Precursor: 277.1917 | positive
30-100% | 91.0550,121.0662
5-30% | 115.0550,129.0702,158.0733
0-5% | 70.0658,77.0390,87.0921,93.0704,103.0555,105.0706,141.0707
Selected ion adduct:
[M+H]+
What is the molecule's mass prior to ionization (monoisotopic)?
276.1838
Predicted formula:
C16H24N2O2
SMILES:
CC(CC(=O)N1CCC(N)C1)Cc1ccccc1OC
Which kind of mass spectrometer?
Bruker timsTOF Pro 2
Energy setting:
60 eV
CCS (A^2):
164.8
